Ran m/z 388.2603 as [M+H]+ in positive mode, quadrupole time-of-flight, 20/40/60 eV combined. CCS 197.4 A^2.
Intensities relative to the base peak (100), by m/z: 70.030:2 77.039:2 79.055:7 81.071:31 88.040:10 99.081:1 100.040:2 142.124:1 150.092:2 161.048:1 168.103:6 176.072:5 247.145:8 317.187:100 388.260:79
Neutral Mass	387.2522
Precursor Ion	C22H34N3O3+
Fragments	317.187 C18H25N2O3+; 247.145 C14H19N2O2+; 176.072 C10H10NO2+; 168.103 C9H14NO2+; 88.040 C3H6NO2+; 81.071 C6H9+; 79.055 C6H7+
Neutral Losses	C4H9N (pyrrolidine) to 317.187
Formula	C22H33N3O3
Rdbe	8
Groups	methoxy; tertiary amine; urea; benzene ring; morpholine; pyrrolidine
Smiles	N1(C(=O)NCC(c2ccccc2OC)N2CCCC2)CCOCC1C1CCC1
